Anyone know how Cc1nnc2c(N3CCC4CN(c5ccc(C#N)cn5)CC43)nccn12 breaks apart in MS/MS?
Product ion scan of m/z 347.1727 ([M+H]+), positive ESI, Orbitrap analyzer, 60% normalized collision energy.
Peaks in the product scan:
{79.0541=46 [C6H7+];109.0508=26;120.0556=23 [C6H6N3+];121.0508=32 [C5H5N4+];132.0556=56 [C7H6N3+];135.0665=47 [C6H7N4+];150.0775=40 [C6H8N5+];162.0775=37 [C7H8N5+];170.0714=46 [C10H8N3+];187.0981=42 [C10H11N4+];198.1029=100 [C12H12N3+];228.1248=37 [C12H14N5+]}
